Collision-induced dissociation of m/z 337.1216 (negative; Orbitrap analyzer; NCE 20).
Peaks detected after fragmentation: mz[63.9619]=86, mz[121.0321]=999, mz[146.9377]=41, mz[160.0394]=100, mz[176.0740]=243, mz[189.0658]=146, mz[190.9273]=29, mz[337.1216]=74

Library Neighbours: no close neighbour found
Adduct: [M-H]-
Formula: C16H22N2O4S
Groups: amide; sulfone; benzene ring
Smiles: CC(C)CS(=O)(=O)C1CN(C(=O)CNC(=O)c2ccccc2)C1
